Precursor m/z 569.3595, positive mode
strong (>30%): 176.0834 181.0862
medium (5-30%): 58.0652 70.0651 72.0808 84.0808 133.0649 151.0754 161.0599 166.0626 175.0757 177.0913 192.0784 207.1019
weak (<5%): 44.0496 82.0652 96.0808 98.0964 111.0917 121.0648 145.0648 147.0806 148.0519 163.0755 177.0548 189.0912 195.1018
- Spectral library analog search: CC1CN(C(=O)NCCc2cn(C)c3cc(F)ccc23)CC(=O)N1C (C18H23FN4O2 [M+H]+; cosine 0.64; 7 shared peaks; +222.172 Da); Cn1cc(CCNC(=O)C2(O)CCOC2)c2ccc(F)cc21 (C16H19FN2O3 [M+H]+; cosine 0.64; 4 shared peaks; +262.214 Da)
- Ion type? [M+H]+
- What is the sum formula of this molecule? C33H48N2O6
- Groups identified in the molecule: methoxy, tertiary amine, benzene ring
- Predicted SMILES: COc1cc(C=CCCCN2CCCN(CCCC=Cc3cc(OC)c(OC)c(OC)c3)CC2)cc(OC)c1OC
- Instrument: Orbitrap ID-X
- Which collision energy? NCE 60
